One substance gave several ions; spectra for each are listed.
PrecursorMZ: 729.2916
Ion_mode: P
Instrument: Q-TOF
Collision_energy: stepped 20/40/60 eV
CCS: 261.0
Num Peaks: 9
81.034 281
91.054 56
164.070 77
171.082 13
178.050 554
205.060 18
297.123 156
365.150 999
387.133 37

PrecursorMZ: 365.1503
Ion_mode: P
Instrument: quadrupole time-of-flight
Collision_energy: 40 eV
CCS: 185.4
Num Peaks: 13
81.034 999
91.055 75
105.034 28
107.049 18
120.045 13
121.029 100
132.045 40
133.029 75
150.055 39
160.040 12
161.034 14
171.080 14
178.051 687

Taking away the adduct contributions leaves 364.1422 from 729.2916 as [2M+H]+, 364.1430 from 365.1503 as [M+H]+.
formula	C21H20N2O4
fragments	from the [M+H]+ precursor, 178.051 C9H8NO3+, 133.029 C8H5O2+, 121.029 C7H5O2+, 91.055 C7H7+, 81.034 C5H5O+
smiles	NC(=O)COc1cccc(C(=O)N(Cc2ccccc2)Cc2ccco2)c1
